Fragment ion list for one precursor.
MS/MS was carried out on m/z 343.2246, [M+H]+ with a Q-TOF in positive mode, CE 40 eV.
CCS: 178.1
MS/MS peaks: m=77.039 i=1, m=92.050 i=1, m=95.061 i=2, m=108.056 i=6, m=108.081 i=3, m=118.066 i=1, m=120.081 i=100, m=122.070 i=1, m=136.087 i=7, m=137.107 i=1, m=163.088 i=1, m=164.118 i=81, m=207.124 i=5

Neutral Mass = 342.2168
Precursor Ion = C18H27N6O+
Fragments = 207.124 C10H15N4O+, 164.118 C9H14N3+, 136.087 C7H10N3+, 120.081 C8H10N+, 108.081 C7H10N+, 108.056 C5H6N3+
Formula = C18H26N6O
Rdbe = 9
Groups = aniline nitrogen; urea; pyridine; piperidine; pyrazole
Name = 1-[1-(1-methyl-1H-pyrazol-4-yl)piperidin-3-yl]-3-[2-(3-methylpyridin-4-yl)ethyl]urea
Smiles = Cc1cnccc1CCNC(=O)NC1CCCN(c2cnn(C)c2)C1
